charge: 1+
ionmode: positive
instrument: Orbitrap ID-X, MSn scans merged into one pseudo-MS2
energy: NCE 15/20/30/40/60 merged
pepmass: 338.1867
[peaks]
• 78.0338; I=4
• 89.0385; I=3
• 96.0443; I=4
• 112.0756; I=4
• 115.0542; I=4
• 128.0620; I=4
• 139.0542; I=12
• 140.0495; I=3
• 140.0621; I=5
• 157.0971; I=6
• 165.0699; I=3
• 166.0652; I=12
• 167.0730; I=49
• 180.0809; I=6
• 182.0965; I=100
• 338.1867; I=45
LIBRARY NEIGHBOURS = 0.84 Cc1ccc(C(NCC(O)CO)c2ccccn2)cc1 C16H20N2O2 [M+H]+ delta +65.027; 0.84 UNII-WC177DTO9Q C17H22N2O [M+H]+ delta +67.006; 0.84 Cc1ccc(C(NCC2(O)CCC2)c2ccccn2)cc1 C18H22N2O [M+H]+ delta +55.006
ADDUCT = [M+H]+
CANDIDATE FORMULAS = C11H25FN7O2P (+0.8 ppm), C20H23N3O2 (+1.2 ppm), C12H27N5O4S (+3.1 ppm), C15H24ClN7 (+3.7 ppm); 15 CHNOPSFCl formulas within 5 ppm
FORMULA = C20H23N3O2
FRAGMENTS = 182.0965 C13H12N+; 167.0730 C12H9N+; 166.0652 C12H8N+; 157.0971 C7H13N2O2+; 139.0542 C11H7+
SMILES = CC(NC(=O)C1(C)CCC(=O)NC1)c1ccc(-c2cccnc2)cc1
NAME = 3-methyl-6-oxo-N-{1-[4-(pyridin-3-yl)phenyl]ethyl}piperidine-3-carboxamide
